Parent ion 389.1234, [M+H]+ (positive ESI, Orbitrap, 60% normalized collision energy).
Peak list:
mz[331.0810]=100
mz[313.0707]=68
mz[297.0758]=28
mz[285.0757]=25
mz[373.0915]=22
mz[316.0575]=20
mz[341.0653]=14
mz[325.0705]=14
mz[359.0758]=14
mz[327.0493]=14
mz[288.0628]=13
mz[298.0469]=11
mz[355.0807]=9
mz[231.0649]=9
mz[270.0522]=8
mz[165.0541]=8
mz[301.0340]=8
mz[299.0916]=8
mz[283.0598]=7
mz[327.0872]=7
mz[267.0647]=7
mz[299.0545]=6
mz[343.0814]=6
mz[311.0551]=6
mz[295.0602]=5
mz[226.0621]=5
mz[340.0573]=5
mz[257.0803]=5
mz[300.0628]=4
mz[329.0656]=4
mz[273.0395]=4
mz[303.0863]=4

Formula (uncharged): C20H20O8
Anyone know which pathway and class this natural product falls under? Shikimates and Phenylpropanoids / Flavonoids / Flavonols
Putative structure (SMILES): COc1ccc(-c2oc3cc(OC)c(OC)c(O)c3c(=O)c2OC)cc1OC
Putative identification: Artemetin
What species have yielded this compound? Artemisia annua, Achillea collina, Vitex rotundifolia, Vitex negundo and 54 more
